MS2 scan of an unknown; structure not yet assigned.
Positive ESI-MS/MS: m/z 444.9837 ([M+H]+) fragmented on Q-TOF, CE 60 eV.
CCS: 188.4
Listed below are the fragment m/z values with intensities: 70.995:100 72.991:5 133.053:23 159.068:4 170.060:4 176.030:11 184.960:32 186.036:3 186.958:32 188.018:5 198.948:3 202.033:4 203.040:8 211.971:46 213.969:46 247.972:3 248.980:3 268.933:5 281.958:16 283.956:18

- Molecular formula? C17H12BrF3N2O2S
- Annotated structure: COc1ccc(Br)cc1-c1nc(Cn2cc(C(F)(F)F)ccc2=O)cs1
